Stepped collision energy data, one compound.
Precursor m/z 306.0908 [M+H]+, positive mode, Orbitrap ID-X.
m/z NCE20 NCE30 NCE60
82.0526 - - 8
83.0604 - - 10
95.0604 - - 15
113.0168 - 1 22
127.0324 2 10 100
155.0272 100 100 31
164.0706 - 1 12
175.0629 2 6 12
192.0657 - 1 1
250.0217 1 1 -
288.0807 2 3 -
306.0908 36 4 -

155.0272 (C6H7N2OS+) dominates at low energy and 127.0324 (C5H7N2S+) at high energy.
Question: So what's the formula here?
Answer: C14H15N3O3S
Question: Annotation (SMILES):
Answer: Cn1ccnc1SCC(=O)Nc1ccc2c(c1)OCCO2
